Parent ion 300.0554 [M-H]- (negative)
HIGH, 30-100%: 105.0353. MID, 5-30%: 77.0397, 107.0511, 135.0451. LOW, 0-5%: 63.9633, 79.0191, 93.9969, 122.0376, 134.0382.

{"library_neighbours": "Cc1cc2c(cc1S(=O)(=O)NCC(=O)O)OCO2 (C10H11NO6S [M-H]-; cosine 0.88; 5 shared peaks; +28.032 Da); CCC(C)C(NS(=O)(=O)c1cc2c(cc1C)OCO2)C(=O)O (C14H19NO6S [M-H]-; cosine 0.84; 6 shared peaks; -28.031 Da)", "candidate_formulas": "C10H9F2N5O4 (+1.4 ppm), C12H15NO6S (+2.2 ppm), C10H17F2NO3S2 (+2.9 ppm), C9H14ClF2N3O4 (-4.7 ppm); 49 CHNOPSFCl formulas within 10 ppm", "formula": "C12H15NO6S", "rdbe": "6", "smiles": "Cc1cc2c(cc1S(=O)(=O)N(C)C(C)C(=O)O)OCO2", "name": "2-(N-methyl-6-methyl-1,3-dioxaindane-5-sulfonamido)propanoic acid", "instrument": "Bruker timsTOF Pro 2", "collision_energy": "60 eV", "ccs": "165.8"}
